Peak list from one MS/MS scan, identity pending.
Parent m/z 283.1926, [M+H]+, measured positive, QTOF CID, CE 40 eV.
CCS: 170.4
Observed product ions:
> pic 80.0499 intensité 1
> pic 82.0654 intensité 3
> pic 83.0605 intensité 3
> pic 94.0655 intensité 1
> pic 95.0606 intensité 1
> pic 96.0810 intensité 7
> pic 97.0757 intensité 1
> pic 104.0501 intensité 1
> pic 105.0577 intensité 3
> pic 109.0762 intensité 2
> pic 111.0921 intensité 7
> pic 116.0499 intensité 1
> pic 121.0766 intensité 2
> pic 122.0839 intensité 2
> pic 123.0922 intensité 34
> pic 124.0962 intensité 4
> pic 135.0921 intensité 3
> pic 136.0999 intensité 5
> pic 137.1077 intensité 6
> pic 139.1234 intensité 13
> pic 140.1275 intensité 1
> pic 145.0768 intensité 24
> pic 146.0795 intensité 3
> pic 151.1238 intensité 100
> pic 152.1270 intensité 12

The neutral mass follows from [M+H]+ as 283.1926 - 1.0073 = 282.1853 Da.
Even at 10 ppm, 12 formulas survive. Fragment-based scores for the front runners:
C14H23FN4O -0.9 ppm, 81%
C17H22N4 +3.1 ppm, 91%
C16H27ClN2 -3.4 ppm, 80%
C14H26N4S -8.8 ppm, 81%
Fragment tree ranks C17H22N4 first (+3.1 ppm, RDBE 9).
Given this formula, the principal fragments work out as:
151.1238 C9H15N2+, loss of C8H8N2
145.0768 C9H9N2+, loss of C8H14N2
139.1234 C8H15N2+, loss of C9H8N2
137.1077 C8H13N2+, loss of C9H10N2
136.0999 C8H12N2+, loss of C9H11N2
135.0921 C8H11N2+, loss of C9H12N2
123.0922 C7H11N2+, loss of C10H12N2
111.0921 C6H11N2+, loss of C11H12N2
105.0577 C7H7N+, loss of C10H16N3
So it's CCc1nn(C)c(CC)c1CNc1ccc(CC#N)cc1, which fits C17H22N4.
